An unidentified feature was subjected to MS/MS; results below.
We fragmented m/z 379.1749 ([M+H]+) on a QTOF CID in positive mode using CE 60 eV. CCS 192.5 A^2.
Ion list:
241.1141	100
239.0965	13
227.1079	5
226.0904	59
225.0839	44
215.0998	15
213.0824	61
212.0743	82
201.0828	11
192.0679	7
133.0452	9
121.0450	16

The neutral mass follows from [M+H]+ as 379.1749 - 1.0073 = 378.1676 Da.
Against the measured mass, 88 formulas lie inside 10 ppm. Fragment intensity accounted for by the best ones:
C14H19FN10O2 -0.1 ppm, 100%
C15H23N8O2P -1.4 ppm, 100%
C19H21F3N4O +2.3 ppm, 100%
While C19H21F3N4O and C14H19FN10O2 explain an equal share of the peaks, the assignment goes to C19H21F3N4O (+2.3 ppm, RDBE 10).
Breaking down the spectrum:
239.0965 C15H12FN2+, loss of C4H10F2N2O
226.0904 C14H11FN2+, loss of C5H11F2N2O
213.0824 C13H10FN2+, loss of C6H12F2N2O
212.0743 C13H9FN2+, loss of C6H13F2N2O
192.0679 C13H8N2+, loss of C6H14F3N2O
Substructure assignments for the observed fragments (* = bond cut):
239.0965 *CCC(CC*)c1nccc(-c2ccc(F)cc2)n1
Correct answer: NCC(F)(F)CC(=O)N1CCC(c2nccc(-c3ccc(F)cc3)n2)CC1 with formula C19H21F3N4O
